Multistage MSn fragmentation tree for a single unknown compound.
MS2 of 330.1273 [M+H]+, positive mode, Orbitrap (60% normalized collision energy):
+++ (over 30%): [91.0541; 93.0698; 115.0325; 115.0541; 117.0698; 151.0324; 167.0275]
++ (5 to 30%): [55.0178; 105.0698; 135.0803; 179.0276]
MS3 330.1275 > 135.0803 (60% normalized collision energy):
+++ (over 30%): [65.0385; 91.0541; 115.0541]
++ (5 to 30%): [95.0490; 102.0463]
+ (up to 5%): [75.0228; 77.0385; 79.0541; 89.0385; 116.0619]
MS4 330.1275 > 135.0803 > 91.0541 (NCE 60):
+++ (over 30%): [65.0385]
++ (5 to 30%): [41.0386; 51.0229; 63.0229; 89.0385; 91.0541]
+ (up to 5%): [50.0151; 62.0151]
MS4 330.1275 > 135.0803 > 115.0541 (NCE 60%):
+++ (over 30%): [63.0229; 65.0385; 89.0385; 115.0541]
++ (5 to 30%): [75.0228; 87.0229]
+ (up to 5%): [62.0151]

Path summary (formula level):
C17H20N3O2S+ -(C8H9N3OS)-> C9H11O+ -(C2H4O)-> C7H7+
C17H20N3O2S+ -(C8H9N3OS)-> C9H11O+ -(H4O)-> C9H7+
- Which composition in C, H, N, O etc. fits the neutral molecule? C17H19N3O2S
- Which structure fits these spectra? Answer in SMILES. Cc1cn2c(=O)cc(CNC(CO)c3ccccc3C)nc2s1
